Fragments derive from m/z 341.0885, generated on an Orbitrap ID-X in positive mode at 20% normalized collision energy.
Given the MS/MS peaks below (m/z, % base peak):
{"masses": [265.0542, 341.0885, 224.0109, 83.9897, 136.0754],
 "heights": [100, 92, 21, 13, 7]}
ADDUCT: [M+H]+
CANDIDATE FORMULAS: C9H17F4N2O5P (+0.3 ppm), C17H16N4S2 (-1.2 ppm), C16H12N4O5 (+1.3 ppm), C10H13N8O4P (+4.4 ppm), C7H19Cl2FN6O4 (-4.9 ppm); 47 CHNOPSFCl formulas within 5 ppm
FORMULA: C17H16N4S2
RDBE: 12
GROUPS: thioether; benzene ring
SMILES: CCCSCc1nnc2sc(-c3ccc4ccccc4c3)nn12
